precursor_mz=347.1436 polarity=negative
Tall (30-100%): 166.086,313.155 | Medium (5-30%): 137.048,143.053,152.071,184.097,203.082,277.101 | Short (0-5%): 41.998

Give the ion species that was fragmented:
[M-H]-
Monoisotopic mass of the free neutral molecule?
348.1508
Formula:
C18H24N2O3S
What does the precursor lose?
H2S (hydrogen sulfide) to 313.155
What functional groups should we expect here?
amide; imide; thioether; benzene ring
Which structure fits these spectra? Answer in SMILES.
O=C(CN1C(=O)C(CC)SC(CC)C1=O)Nc1cccc(C)c1C
Instrument:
Orbitrap ID-X
Energy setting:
30% (normalized)
